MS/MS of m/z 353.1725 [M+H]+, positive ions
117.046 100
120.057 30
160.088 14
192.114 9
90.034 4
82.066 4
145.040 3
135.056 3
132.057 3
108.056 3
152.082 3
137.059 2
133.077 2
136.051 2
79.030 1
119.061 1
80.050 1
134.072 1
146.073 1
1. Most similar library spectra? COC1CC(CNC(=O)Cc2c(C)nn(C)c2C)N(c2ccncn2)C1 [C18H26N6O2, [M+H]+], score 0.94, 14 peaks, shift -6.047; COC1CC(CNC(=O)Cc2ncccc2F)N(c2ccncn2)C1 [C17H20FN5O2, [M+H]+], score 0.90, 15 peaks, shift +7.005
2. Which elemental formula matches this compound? C18H20N6O2
3. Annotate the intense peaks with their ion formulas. 160.088 C9H10N3+; 120.057 C6H6N3+; 117.046 C7H5N2+
4. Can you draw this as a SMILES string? COC1CC(CNC(=O)c2ccc3cc[nH]c3n2)N(c2ccncn2)C1
5. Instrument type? Bruker timsTOF Pro 2
6. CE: 60 eV
7. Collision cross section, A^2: 185.7
